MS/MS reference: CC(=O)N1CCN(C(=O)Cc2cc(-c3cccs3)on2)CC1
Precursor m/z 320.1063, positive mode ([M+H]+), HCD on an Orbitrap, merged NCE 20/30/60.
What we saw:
'44.0495','7'; '70.0650','5'; '85.0759','2'; '86.0599','5'; '87.0916','69'; '97.0106','3'; '109.0106','19'; '110.9899','23'; '112.0756','3'; '113.0709','5'; '123.0552','2'; '129.1022','25'; '136.0215','36'; '137.0056','5'; '164.0165','19'; '182.0271','4'; '192.0113','52'; '235.0539','3'; '278.0961','100'; '320.1063','41'
